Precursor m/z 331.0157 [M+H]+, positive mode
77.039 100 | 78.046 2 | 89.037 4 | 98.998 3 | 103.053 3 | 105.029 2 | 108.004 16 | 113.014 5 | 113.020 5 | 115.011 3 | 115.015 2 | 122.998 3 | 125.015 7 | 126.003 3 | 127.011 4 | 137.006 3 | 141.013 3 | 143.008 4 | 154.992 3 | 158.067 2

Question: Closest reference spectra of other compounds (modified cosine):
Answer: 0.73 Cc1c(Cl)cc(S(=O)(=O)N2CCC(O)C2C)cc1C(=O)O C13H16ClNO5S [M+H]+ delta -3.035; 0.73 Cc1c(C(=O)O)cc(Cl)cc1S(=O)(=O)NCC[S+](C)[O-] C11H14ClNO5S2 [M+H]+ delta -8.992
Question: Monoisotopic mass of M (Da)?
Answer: 330.0077
Question: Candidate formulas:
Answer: C12H11ClN2O5S (+2.1 ppm), C13H13Cl2N2O2P (-2.3 ppm), C11H6N8OS2 (-6.6 ppm), C18H4ClFN4 (-7.4 ppm); 117 CHNOPSFCl formulas within 10 ppm
Question: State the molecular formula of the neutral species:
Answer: C12H11ClN2O5S
Question: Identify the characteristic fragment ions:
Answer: 125.015 = chlorobenzyl; 77.039 = phenyl
Question: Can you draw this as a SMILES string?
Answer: Cc1oncc1NS(=O)(=O)c1cc(Cl)c(C)c(C(=O)O)c1
Question: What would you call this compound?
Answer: 3-chloro-2-methyl-5-[(5-methyl-1,2-oxazol-4-yl)sulfamoyl]benzoic acid
Question: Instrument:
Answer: Bruker timsTOF Pro 2
Question: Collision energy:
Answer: 60 eV
Question: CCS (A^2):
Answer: 172.9
